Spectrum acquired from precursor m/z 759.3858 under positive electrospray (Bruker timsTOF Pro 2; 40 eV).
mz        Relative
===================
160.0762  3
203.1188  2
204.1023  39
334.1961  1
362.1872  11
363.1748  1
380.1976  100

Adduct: [2M+H]+
Formula: C22H25N3O3
Fragments: 380.1976 C22H26N3O3+, 362.1872 C22H24N3O2+, 204.1023 C12H14NO2+, 160.0762 C10H10NO+
Smiles: CCN(CC)C(=O)c1ccc(C(=O)NC2CCN(c3ccccc3)C2=O)cc1
